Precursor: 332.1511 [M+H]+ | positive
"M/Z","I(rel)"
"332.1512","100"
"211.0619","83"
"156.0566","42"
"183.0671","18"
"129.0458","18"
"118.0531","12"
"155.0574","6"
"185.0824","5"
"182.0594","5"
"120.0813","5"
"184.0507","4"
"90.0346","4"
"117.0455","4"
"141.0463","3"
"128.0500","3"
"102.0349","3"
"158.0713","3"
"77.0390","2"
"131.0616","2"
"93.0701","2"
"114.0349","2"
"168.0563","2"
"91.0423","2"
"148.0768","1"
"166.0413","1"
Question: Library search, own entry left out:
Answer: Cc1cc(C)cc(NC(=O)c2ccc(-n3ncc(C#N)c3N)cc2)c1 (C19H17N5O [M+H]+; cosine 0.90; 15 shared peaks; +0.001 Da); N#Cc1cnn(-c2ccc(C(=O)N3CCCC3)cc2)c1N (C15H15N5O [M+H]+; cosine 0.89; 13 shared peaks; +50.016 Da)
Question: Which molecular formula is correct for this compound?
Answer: C19H17N5O
Question: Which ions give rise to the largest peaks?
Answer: 211.0619 C11H7N4O+; 185.0824 C10H9N4+; 184.0507 C10H6N3O+; 183.0671 C10H7N4+; 156.0566 C9H6N3+; 141.0463 C9H5N2+; 120.0813 C8H10N+; 90.0346 C6H4N+
Question: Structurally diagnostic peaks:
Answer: 77.0390 = phenyl
Question: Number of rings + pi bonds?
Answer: 14
Question: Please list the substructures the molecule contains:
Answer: amide, nitrile, benzene ring, pyrazole
Question: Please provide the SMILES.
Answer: c1cc(-n2ncc(C#N)c2N)ccc1C(=O)Nc1ccc(CC)cc1
Question: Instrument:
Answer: Bruker timsTOF Pro 2
Question: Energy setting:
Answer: 20/40/60 eV combined
Question: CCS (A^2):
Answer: 191.7
